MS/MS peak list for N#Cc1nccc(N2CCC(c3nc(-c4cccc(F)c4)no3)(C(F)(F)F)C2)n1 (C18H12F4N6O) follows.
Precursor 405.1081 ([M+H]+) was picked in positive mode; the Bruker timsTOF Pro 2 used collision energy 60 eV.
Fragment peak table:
[95.0293] 13 C6H4F+
[104.0248] 8 C5H2N3+
[106.0404] 5 C5H4N3+
[109.0263] 5 C4H4F3+
[133.0516] 100
[137.0214] 4
[149.0517] 12
[163.0312] 4 C8H4FN2O+
[173.0829] 9
[201.0577] 7 C10H6FN4+
[221.0641] 8
[241.0704] 28
Ion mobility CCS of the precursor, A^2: 192.8
